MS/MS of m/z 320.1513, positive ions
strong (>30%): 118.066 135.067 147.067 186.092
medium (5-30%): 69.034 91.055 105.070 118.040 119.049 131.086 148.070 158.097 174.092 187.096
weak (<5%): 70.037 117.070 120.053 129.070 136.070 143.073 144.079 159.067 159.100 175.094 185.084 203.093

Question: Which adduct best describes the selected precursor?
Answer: [M+H]+
Question: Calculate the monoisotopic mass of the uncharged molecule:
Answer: 319.1433
Question: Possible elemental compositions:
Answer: C18H17N5O (+2.2 ppm), C18H25NS2 (+3.7 ppm), C10H21N7O3S (+4.3 ppm), C8H23FN5O5P (+6.1 ppm), C15H23F2NO2S (+7.1 ppm); 34 CHNOPSFCl formulas within 10 ppm
Question: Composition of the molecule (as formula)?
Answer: C18H17N5O
Question: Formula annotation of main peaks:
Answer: 186.092 C12H12NO+; 147.067 C7H7N4+; 118.066 C8H8N+
Question: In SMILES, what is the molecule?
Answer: Cc1ccc(-c2nc(CCNc3ncnc4[nH]ccc34)co2)cc1
Question: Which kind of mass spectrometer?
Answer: Bruker timsTOF Pro 2
Question: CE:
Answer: 40 eV
Question: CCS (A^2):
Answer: 175.9
